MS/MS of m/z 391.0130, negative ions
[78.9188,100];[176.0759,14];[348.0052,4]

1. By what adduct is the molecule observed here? [M-H]-
2. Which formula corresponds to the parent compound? C14H18BrFN2O3S
3. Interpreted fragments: 348.0052 C13H16BrFNO2S-; 176.0759 C7H14NO2S-; 78.9188 Br-
4. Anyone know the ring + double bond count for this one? 6
5. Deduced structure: C1CCCC1(C)CNS(=O)(=O)c1cc(C(N)=O)c(F)cc1Br
6. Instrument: Bruker timsTOF Pro 2
7. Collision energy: 40 eV
8. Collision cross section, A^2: 178.9
